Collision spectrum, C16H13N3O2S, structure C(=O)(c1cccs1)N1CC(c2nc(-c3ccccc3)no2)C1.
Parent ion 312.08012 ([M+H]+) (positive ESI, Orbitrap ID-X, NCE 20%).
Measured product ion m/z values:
big peaks (30-100%): [110.98981 [C5H3OS+]]
mid-size peaks (5-30%): [55.01779 [C3H3O+]	173.07109 [C10H9N2O+]	312.08038 [C16H14N3O2S+]]
